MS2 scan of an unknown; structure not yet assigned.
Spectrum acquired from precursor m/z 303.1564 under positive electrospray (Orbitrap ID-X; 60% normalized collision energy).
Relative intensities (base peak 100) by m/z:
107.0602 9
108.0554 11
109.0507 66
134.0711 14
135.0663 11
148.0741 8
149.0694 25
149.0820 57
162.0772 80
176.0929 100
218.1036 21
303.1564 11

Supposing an [M+H]+ ion, M works out to 303.1564 - 1.0073 = 302.1491 Da.
A 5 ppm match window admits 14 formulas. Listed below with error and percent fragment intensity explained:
C14H18N6O2 0.0 ppm, 100%
C9H19ClN10 +2.8 ppm, 55%
C11H19FN6O3 -3.8 ppm, 50%
The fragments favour C14H18N6O2 (0.0 ppm; RDBE 9).
Identify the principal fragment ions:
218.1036 C10H12N5O+, loss of C4H7NO
176.0929 C8H10N5+, loss of C6H9NO2
162.0772 C7H8N5+, loss of C7H11NO2
149.0694 C6H7N5+, loss of C8H12NO2
135.0663 C6H7N4+, loss of C8H12N2O2
Substructure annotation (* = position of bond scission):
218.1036 *C1CN(c2cc(C)nc3ncnn23)CCO1
149.0694 *N(*)c1cc(C)nc2ncnn12
135.0663 *c1cc(C)nc2ncnn12
Formula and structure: C14H18N6O2; Cc1cc(N2CCOC(C(=O)NC3CC3)C2)n2ncnc2n1
